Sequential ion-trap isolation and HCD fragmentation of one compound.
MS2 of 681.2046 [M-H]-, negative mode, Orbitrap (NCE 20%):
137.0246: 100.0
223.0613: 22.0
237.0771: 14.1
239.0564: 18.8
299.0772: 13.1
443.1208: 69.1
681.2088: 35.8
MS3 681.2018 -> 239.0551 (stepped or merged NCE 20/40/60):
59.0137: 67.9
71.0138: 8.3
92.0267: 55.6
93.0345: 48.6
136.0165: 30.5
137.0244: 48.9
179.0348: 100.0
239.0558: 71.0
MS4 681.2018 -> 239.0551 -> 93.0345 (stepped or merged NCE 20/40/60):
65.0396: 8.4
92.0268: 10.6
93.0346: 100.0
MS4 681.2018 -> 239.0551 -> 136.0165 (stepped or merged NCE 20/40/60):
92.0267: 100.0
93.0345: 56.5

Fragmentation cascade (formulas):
C31H37O17- -(C20H26O11)-> C11H11O6- -(C5H6O5)-> C6H5O-
C31H37O17- -(C20H26O11)-> C11H11O6- -(C4H7O3)-> C7H4O3-
Question: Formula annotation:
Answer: C31H38O17
Question: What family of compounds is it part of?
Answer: Phenylpropanoids and polyketides > Cinnamic acids and derivatives > Hydroxycinnamic acids and derivatives
Question: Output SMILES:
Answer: COc1cc(C=CC(=O)OC2C(O)C(CO)OC2(CO)OC2OC(COC(=O)c3ccc(O)cc3)C(O)C(O)C2O)cc(OC)c1OC
Question: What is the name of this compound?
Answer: Tenuifoliside A
